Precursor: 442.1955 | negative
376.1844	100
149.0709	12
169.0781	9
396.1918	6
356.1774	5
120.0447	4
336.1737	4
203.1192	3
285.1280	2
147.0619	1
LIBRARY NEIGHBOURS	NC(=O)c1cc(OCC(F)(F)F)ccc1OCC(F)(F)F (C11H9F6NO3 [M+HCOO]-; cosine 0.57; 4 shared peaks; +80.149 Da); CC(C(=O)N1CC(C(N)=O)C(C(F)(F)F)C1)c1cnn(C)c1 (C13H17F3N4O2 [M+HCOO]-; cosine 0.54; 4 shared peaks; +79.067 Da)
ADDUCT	[M+HCOO]-
FORMULA	C20H26F3N3O2
FRAGMENTS	376.1844 C20H24F2N3O2-, 169.0781 C8H10FN2O-, 149.0709 C8H9N2O-
SMILES	FC(F)(F)CN1CCCC(C(=O)NC2CCN(C(=O)c3ccccc3)CC2)C1
NAME	N-(1-benzoylpiperidin-4-yl)-1-(2,2,2-trifluoroethyl)piperidine-3-carboxamide
INSTRUMENT	Bruker timsTOF Pro 2
COLLISION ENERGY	40 eV
CCS	207.3
